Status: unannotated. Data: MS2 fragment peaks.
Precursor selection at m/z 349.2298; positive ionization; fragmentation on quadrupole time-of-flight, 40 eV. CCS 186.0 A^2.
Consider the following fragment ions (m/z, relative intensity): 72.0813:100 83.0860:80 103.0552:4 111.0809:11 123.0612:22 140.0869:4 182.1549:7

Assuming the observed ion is [M+H]+, M is 349.2298 - 1.0073 = 348.2225 Da.
Of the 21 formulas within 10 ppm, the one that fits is C20H29FN2O2 (+3.5 ppm, RDBE 7).
So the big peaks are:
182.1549 C11H20NO+, loss of C9H10FNO
123.0612 C8H8F+, loss of C12H22N2O2
111.0809 C7H11O+, loss of C13H19FN2O
83.0860 C6H11+, loss of C14H19FN2O2
72.0813 C4H10N+, loss of C16H20FNO2; valine immonium
It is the C20H29FN2O2 compound drawn as CC(C)C(NC(=O)C1CCCCC1)C(=O)NCCc1cccc(F)c1.
